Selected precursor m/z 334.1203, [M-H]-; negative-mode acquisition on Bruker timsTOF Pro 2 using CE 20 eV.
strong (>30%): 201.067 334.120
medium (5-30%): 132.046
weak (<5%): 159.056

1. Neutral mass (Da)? 335.1270
2. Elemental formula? C19H17N3O3
3. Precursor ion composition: C19H16N3O3-
4. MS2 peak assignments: 201.067 C11H9N2O2-; 132.046 C8H6NO-
5. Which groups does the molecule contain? amide, lactam, benzene ring, pyridine, furan
6. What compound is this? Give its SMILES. Cc1ccc2oc(C(=O)Nc3ccc4c(c3)CCCC(=O)N4)cc2n1
